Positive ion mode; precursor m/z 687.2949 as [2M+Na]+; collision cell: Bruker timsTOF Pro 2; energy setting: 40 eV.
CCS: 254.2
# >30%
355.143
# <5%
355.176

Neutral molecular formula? C18H21FN2O3. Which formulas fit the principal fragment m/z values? 355.143 C18H21FN2NaO3+.
